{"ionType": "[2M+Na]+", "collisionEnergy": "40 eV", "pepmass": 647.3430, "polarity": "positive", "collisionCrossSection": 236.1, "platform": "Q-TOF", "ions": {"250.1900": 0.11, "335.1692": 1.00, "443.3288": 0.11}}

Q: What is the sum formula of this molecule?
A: C15H22F2N4O
Q: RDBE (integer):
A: 6
